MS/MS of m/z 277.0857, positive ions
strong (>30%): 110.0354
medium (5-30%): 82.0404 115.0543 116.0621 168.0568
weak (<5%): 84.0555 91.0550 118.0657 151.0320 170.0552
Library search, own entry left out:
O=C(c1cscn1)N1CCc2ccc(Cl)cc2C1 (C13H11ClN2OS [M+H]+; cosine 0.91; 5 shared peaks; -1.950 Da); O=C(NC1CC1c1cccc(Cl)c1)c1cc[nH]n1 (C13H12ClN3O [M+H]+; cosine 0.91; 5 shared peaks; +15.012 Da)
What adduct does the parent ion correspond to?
[M+H]+
Monoisotopic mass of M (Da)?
276.0778
What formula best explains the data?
C13H13ClN4O
Peak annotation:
116.0621 C9H8+, 115.0543 C9H7+, 110.0354 C4H4N3O+
Report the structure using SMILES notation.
Clc1cccc(C2(NC(=O)Nc3cn[nH]c3)CC2)c1
Which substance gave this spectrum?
3-[1-(3-chlorophenyl)cyclopropyl]-1-(1H-pyrazol-4-yl)urea
Which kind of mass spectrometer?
Bruker timsTOF Pro 2
Which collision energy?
40 eV
Collision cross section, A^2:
171.4
